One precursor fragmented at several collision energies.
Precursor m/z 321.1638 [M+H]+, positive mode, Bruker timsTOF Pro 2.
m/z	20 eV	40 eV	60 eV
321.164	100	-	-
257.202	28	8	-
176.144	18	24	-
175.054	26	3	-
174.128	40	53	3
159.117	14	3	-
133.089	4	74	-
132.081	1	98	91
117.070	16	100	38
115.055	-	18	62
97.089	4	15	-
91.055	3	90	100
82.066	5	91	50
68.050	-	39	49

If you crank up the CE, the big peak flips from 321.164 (C17H25N2O2S+) to 91.055 (C7H7+).
{"formula": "C17H24N2O2S", "smiles": "CC1CN(S(=O)(=O)CCCCC#N)CCC1c1ccccc1"}
